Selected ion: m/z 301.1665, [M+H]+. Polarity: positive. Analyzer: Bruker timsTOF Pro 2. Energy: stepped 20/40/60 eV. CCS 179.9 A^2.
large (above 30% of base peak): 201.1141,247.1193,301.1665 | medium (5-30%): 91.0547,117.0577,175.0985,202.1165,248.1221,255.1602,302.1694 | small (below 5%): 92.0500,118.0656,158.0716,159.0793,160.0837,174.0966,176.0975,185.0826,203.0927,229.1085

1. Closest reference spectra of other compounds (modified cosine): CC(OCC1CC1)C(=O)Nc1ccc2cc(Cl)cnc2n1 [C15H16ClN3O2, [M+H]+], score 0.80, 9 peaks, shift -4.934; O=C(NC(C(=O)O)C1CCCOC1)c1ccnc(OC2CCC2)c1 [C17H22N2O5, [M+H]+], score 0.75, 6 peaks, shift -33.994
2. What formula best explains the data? C16H20N4O2
3. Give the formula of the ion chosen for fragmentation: C16H21N4O2+
4. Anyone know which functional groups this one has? amide; benzene ring
5. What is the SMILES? CC(OCC1CC1)C(=O)Nc1cccc(-c2nncn2C)c1
